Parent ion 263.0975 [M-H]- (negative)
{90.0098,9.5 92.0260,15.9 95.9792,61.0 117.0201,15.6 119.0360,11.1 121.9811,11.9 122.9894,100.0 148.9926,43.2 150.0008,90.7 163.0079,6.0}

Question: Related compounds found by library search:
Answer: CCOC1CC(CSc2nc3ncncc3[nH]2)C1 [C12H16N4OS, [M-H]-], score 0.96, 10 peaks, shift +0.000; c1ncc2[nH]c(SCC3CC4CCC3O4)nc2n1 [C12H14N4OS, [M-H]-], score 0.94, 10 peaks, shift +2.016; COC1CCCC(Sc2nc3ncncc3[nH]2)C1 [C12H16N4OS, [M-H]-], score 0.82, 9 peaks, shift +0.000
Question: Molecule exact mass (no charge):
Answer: 264.1045
Question: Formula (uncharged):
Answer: C12H16N4OS
Question: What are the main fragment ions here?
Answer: 148.9926 C5HN4S-, 119.0360 C5H3N4-, 117.0201 C5HN4-
Question: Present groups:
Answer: methoxy; thioether; imidazole; pyrimidine
Question: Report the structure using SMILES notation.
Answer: COCC1(CSc2nc3ncncc3[nH]2)CCC1
Question: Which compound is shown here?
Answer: 8-({[1-(methoxymethyl)cyclobutyl]methyl}sulfanyl)-7H-purine
Question: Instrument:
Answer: Bruker timsTOF Pro 2
Question: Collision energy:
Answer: 60 eV
Question: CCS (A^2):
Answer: 162.6
